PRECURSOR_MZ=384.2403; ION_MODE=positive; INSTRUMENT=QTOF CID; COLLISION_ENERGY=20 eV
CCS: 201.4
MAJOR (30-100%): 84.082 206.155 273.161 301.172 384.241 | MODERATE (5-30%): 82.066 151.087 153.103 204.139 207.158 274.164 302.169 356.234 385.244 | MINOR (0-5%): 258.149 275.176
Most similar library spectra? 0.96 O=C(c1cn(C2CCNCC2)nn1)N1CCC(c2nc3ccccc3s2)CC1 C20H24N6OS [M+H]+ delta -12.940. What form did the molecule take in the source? [M+H]+. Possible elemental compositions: C18H30FN5O3 (-0.6 ppm), C21H29N5O2 (+2.3 ppm), C13H33N7O4S (+4.0 ppm), C18H39ClNO3P (-6.7 ppm); 35 CHNOPSFCl formulas within 10 ppm. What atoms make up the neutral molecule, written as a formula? C21H29N5O2. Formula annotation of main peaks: 206.155 C13H20NO+; 204.139 C13H18NO+; 84.082 C5H10N+; 82.066 C5H8N+. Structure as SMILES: c1ccc(OC)c(CC2CCN(C(=O)c3cn(C4CCNCC4)nn3)CC2)c1.
